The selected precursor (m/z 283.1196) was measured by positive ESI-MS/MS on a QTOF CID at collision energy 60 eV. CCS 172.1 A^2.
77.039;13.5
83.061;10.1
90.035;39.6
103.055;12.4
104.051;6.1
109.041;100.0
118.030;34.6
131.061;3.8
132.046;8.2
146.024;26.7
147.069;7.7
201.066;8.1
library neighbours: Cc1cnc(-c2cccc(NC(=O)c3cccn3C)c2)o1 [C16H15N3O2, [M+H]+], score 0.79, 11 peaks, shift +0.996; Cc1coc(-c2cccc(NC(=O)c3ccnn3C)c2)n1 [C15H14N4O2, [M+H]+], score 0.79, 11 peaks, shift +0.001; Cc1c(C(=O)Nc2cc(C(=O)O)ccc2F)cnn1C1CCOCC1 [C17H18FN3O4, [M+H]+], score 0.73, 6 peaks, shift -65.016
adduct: [M+H]+
neutral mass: 282.1117
formula: C15H14N4O2
fragments: 118.030 C7H4NO+, 109.041 C5H5N2O+, 90.035 C6H4N+, 83.061 C4H7N2+, 77.039 C6H5+
smiles: Cc1cnc(-c2cccc(NC(=O)c3ccnn3C)c2)o1
